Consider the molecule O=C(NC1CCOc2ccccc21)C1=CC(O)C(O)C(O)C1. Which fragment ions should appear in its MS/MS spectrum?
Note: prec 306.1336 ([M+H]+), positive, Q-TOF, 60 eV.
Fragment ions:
(133.0656 65)[C9H9O+] (115.0539 7)[C9H7+] (105.0702 100)[C8H9+] (103.0548 29)[C8H7+] (91.0539 7)[C7H7+] (90.0464 7)[C7H6+] (79.0551 6)[C6H7+] (77.0394 31)[C6H5+]
Ion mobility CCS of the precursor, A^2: 252.2
